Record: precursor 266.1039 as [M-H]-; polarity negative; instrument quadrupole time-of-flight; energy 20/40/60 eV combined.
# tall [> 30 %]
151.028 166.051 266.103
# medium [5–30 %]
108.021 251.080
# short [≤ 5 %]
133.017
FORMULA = C13H17NO5
SMILES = COc1ccc(O)c(C(=O)NCC(C)(C)C(=O)O)c1
NAME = 3-[(2-hydroxy-5-methoxyphenyl)formamido]-2,2-dimethylpropanoic acid
